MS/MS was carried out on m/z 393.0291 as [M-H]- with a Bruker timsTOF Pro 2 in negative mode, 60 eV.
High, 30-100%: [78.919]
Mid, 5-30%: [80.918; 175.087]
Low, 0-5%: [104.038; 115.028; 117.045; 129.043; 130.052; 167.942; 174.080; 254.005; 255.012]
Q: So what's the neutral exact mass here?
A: 394.0362
Q: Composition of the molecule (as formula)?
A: C14H20BrFN2O3S
Q: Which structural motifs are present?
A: aniline nitrogen; sulfonamide; benzene ring; morpholine; aryl bromide
Q: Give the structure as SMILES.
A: O=S(=O)(CCCCF)Nc1cc(N2CCOCC2)ccc1Br
